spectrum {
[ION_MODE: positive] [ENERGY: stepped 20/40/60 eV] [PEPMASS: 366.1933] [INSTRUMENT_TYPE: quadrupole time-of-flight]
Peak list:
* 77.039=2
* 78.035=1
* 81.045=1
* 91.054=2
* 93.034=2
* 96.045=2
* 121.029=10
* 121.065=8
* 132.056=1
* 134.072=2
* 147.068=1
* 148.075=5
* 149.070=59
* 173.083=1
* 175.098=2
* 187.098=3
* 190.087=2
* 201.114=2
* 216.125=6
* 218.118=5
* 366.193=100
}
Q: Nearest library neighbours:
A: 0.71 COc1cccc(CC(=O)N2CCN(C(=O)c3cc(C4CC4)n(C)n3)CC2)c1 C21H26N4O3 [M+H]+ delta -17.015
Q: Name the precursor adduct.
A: [M+H]+
Q: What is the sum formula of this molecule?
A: C20H23N5O2
Q: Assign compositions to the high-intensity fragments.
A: 218.118 C13H16NO2+, 216.125 C11H14N5+, 148.075 C9H10NO+, 121.065 C8H9O+, 121.029 C7H5O2+
Q: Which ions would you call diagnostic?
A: 77.039 = phenyl
Q: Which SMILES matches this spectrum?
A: CCOc1cccc(C(=O)N2CCC(Nc3ccc4nc(C)cn4n3)C2)c1
